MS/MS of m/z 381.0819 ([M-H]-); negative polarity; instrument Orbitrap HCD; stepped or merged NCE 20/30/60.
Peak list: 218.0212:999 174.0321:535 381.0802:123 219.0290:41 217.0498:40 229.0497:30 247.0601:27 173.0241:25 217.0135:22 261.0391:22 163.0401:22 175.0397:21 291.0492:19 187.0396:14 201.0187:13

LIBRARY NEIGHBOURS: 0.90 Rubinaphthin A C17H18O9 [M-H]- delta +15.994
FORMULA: C17H18O10
NEUTRAL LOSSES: C6H10O5 (an anhydrohexose) to 219.0290
SMILES: O=C(O)c1cc(O)c2cccc(O)c2c1OC1OC(CO)C(O)C(O)C1O
